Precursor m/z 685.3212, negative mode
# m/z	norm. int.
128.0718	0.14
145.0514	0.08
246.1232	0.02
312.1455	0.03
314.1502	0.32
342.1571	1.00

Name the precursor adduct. [2M-H]-. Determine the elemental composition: C17H21N5O3. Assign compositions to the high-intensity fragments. 342.1571 C17H20N5O3-, 145.0514 C7H5N4-, 128.0718 C6H10NO2-. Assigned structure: CC1(C(=O)O)CCN(C(=O)CCCn2nnc(-c3ccccc3)n2)C1. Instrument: Bruker timsTOF Pro 2. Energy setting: stepped 20/40/60 eV. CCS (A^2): 258.3.
